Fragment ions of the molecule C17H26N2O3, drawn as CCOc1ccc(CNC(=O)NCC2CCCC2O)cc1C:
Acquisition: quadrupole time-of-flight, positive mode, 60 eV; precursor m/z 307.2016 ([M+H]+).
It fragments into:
Abundant: [121.065 [C8H9O+]]
Less abundant: [77.039 [C6H5+]	81.070 [C6H9+]	91.054 [C7H7+]]
Low abundance: [79.054 [C6H7+]	93.070 [C7H9+]	98.097 [C6H12N+]	103.054 [C8H7+]]
Collision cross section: 176.9
